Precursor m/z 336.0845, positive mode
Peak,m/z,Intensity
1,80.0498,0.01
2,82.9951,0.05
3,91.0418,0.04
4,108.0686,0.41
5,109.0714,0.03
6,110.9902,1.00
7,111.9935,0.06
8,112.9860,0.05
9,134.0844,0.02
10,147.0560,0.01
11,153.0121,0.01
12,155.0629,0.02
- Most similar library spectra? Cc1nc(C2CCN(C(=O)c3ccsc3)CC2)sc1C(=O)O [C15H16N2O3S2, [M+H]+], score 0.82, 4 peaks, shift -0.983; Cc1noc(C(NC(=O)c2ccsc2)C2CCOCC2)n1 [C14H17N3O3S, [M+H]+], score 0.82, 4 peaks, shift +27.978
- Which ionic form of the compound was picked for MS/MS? [M+H]+
- Determine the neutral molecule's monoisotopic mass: 335.0762
- Molecular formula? C15H17N3O2S2
- Output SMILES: CSCc1ccnc(NC(=O)C(C)NC(=O)c2cccs2)c1
- MS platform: Bruker timsTOF Pro 2
- CE: 60 eV
- Collision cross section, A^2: 180.9
